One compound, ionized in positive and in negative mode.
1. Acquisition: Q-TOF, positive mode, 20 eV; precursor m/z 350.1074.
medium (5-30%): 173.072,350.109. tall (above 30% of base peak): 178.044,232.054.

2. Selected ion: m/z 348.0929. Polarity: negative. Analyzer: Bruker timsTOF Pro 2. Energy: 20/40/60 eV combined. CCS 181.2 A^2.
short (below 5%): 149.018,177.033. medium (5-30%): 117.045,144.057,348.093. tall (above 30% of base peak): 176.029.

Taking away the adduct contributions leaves 349.1001 from 350.1074 as [M+H]+, 349.1002 from 348.0929 as [M-H]-.
1. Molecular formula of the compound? C18H15N5OS
2. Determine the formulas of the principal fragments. from the [M+H]+ precursor, 232.054 C11H10N3OS+, 178.044 C8H8N3S+, 173.072 C10H9N2O+
3. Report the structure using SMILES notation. N#Cc1ccccc1NC(=O)CCSc1nncn1-c1ccccc1
4. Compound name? N-(2-cyanophenyl)-3-[(4-phenyl-4H-1,2,4-triazol-3-yl)sulfanyl]propanamide
